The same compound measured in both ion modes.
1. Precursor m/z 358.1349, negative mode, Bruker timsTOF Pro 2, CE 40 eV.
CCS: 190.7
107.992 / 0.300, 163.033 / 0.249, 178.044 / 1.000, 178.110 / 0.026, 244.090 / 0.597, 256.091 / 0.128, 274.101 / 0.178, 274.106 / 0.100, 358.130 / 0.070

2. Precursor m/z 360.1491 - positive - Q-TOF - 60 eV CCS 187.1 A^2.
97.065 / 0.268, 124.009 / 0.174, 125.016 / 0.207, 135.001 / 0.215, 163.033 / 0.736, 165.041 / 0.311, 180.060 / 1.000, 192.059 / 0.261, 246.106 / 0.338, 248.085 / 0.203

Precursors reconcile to 359.1422 from 358.1349 as [M-H]-; 359.1418 from 360.1491 as [M+H]+.
formula	C17H21N5O2S
fragments	from the [M+H]+ precursor, 246.106 C13H16N3S+, 192.059 C9H10N3S+, 180.060 C8H10N3S+, 163.033 C8H7N2S+, 97.065 C6H9O+
smiles	CCc1nc(NC(c2nc(C)no2)C2CCOCC2)c2ccsc2n1
